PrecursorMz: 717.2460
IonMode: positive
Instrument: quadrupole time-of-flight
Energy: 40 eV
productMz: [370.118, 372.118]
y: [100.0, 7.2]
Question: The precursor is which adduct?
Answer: [2M+Na]+
Question: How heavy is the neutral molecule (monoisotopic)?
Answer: 347.1279
Question: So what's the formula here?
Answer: C15H20F3N3OS
